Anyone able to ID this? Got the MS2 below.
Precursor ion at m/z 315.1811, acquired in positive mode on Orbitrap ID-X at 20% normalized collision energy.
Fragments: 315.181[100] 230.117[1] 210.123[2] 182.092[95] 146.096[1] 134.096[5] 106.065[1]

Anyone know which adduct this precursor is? [M+H]+
Deduce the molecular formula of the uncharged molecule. C17H22N4O2
Canonical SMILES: COCc1nc(OC)cc(N2CC(C)(C)C2c2cccnc2)n1
